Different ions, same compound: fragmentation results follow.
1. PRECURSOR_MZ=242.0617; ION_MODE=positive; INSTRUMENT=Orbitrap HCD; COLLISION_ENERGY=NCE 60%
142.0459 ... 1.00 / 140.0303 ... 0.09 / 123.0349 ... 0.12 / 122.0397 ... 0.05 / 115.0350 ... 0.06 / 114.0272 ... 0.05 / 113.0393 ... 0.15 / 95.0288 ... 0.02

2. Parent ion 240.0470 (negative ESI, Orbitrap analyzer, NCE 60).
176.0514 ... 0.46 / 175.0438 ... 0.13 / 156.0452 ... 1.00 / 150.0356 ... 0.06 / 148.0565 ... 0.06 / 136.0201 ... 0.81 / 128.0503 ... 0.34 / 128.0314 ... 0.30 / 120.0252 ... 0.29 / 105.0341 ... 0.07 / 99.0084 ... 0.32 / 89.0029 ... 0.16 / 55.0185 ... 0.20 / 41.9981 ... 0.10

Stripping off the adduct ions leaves 241.0544 from 242.0617 as [M+H]+; 241.0543 from 240.0470 as [M-H]-.
Question: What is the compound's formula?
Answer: C11H9F2NO3
Question: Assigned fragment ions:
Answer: from the [M-H]- precursor, 176.0514 C10H7FNO-, 156.0452 C10H6NO-, 136.0201 C7H3FNO-, 128.0314 C6H4F2N-, 99.0084 C4H3O3-
Question: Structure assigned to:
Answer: 1-(2,4-difluorophenyl)-5-oxopyrrolidine-3-carboxylic acid
Question: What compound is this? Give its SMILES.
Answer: O=C(O)C1CC(=O)N(c2ccc(F)cc2F)C1
